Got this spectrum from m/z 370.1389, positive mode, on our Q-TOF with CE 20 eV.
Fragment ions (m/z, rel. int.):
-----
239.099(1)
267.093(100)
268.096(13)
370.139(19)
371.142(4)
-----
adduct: [M+H]+
formula: C20H20FN3OS
fragments: 267.093 C16H12FN2O+
groups: amide, aniline nitrogen, nitrile, thioether, benzene ring, aryl fluoride
smiles: Cc1c(NCc2cc(F)ccc2C#N)cccc1C(=O)N1CCSCC1
